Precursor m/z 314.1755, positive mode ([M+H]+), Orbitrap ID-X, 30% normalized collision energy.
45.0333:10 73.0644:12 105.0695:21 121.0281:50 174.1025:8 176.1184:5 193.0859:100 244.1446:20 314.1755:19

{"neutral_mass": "313.1678", "formula": "C19H23NO3", "precursor_ion": "C19H24NO3+", "smiles": "CCOCCOc1ccc(C(=O)NCCc2ccccc2)cc1"}
